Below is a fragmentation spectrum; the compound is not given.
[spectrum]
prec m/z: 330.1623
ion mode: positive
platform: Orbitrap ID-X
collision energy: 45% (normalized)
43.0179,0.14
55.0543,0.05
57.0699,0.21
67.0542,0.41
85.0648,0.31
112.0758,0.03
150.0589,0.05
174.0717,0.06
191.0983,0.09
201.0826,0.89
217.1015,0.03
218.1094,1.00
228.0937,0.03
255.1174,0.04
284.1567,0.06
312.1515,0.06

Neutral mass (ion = [M+H]+): 330.1623 - 1.0073 = 329.1550 Da.
Taking C18H20FN3O2 from the 20 candidates at 5 ppm (+3.2 ppm error, RDBE 10).
Here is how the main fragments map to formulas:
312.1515 C18H19FN3O+, loss of water (H2O)
218.1094 C12H13FN3+, loss of C6H8O2
201.0826 C12H10FN2+, loss of C6H11NO2
85.0648 C5H9O+, loss of C13H12FN3O
67.0542 C5H7+, loss of C13H14FN3O2
57.0699 C4H9+, loss of C14H12FN3O2; butyl cation
43.0179 C2H3O+, loss of C16H18FN3O
Result: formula C18H20FN3O2, SMILES C1(C(=O)Nc2nn(-c3ccc(F)cc3)c3c2CCC3)CCOCC1
